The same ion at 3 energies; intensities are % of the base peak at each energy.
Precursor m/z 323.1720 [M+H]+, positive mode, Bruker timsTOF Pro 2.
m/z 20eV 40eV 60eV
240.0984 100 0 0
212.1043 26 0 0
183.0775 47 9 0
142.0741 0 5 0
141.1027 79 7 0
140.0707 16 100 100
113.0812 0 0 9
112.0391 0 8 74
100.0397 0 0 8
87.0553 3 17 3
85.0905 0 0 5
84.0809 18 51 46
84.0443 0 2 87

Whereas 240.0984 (C10H14N3O4+) is the most intense fragment under gentle conditions, 140.0707 (C7H10NO2+) prevails under harsh ones.
fragments	240.0984 C10H14N3O4+, 212.1043 C9H14N3O3+, 183.0775 C8H11N2O3+, 141.1027 C7H13N2O+, 140.0707 C7H10NO2+, 112.0391 C5H6NO2+, 87.0553 C3H7N2O+, 84.0809 C5H10N+
formula	C15H22N4O4
smiles	O=C1CN(C(=O)NCCCN2C(=O)CCC2=O)CN1CC1CC1
